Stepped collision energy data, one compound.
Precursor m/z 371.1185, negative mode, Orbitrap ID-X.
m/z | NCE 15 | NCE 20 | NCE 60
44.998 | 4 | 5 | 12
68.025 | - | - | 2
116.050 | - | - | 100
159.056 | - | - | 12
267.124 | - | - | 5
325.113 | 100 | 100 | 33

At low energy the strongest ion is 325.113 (C17H17N4OS-), but at high energy 116.050 (C8H6N-) outgrows it.
{"adduct": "[M+HCOO]-", "fragments": "325.113 C17H17N4OS-; 116.050 C8H6N-", "formula": "C17H18N4OS", "smiles": "O=C(NC1CCN(c2nccs2)CC1)c1ccc2cc[nH]c2c1"}
